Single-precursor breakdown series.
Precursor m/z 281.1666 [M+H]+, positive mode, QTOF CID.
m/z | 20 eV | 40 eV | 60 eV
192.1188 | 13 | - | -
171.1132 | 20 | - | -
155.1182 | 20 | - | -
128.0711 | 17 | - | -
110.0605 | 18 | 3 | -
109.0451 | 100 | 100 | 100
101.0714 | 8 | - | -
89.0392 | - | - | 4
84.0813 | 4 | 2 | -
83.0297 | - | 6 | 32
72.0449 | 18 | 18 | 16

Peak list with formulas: 192.1188 C12H15FN+; 171.1132 C8H15N2O2+; 155.1182 C8H15N2O+; 128.0711 C6H10NO2+; 110.0605 C6H8NO+; 109.0451 C7H6F+; 72.0449 C3H6NO+
What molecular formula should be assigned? C15H21FN2O2
Enter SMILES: CN(C)C(=O)N1CCC(OCc2ccc(F)cc2)CC1
